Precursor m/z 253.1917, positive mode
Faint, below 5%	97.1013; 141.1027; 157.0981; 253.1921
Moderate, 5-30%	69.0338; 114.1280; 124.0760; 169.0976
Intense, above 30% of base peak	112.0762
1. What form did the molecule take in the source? [M+H]+
2. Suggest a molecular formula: C14H24N2O2
3. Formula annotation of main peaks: 169.0976 C8H13N2O2+; 124.0760 C7H10NO+; 114.1280 C7H16N+; 112.0762 C6H10NO+; 69.0338 C4H5O+
4. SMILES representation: CC1CC(=O)NC(C(=O)NC2C(C)(C)C2(C)C)C1
5. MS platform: Bruker timsTOF Pro 2
6. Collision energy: stepped 20/40/60 eV
7. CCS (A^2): 169.8
